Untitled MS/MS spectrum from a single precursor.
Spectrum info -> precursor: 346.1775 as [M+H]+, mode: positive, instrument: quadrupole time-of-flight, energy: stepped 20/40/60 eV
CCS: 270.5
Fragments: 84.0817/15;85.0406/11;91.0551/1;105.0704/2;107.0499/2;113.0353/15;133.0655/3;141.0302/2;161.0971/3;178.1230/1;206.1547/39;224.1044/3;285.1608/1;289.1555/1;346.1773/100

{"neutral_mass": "345.1689", "precursor_ion": "C18H24N3O4+", "fragments": "206.1547 C13H20NO+; 113.0353 C4H5N2O2+; 84.0817 C5H10N+", "diagnostic_ions": "84.0817 = tetrahydropyridinium (piperidine type)", "formula": "C18H23N3O4", "rdbe": "9", "groups": "amide, imide, urea, benzene ring, piperidine", "smiles": "CCOc1ccccc1C1CCN(C(=O)CN2C(=O)CNC2=O)CC1"}
